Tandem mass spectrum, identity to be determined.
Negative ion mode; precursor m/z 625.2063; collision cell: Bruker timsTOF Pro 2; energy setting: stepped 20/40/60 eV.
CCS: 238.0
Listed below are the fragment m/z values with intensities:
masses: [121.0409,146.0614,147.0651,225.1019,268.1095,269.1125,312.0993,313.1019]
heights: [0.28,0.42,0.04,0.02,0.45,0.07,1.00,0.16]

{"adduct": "[2M-H]-", "neutral_mass": "313.1063", "precursor_ion": "C32H29N6O8-", "formula": "C16H15N3O4", "rdbe": "11", "groups": "carboxylic acid, amide, benzene ring, pyridine", "smiles": "NC(=O)C(Cc1ccccc1)NC(=O)c1cccc(C(=O)O)n1"}
